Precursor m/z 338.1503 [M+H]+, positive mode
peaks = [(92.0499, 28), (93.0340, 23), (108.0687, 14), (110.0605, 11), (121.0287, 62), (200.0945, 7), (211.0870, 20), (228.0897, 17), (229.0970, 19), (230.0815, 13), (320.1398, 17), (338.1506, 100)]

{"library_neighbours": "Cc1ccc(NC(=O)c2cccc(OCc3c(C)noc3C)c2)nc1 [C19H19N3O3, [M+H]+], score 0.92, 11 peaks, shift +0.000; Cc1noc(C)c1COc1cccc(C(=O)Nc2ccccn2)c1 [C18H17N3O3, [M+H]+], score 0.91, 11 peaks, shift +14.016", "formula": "C19H19N3O3", "fragments": "121.0287 C7H5O2+, 93.0340 C6H5O+, 92.0499 C6H6N+", "groups": "amide, benzene ring, pyridine", "smiles": "Cc1cccnc1NC(=O)c1cccc(OCc2c(C)noc2C)c1", "instrument": "Bruker timsTOF Pro 2", "collision_energy": "20/40/60 eV combined", "ccs": "174.0"}
